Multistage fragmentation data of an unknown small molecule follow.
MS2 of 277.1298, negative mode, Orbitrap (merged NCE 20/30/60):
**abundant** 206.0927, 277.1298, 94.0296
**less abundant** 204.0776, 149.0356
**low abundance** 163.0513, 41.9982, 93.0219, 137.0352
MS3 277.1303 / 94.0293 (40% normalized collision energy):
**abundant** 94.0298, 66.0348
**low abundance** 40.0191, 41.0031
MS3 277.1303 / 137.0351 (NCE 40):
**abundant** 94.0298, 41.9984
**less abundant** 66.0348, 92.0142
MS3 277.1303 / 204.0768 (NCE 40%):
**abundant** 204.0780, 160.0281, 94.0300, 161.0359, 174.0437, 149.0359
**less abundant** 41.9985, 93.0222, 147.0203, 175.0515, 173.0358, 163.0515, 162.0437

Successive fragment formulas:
C13H17N4O3-, minus C8H13N3O2 gives C5H4NO-
C13H17N4O3-, minus C7H12N2O gives C6H5N2O2-
C13H17N4O3-, minus C3H7NO gives C10H10N3O2-
Adduct	[M-H]-
Formula	C13H18N4O3
Smiles	CCNC(=O)N1CCN(C(=O)c2cncc(O)c2)CC1
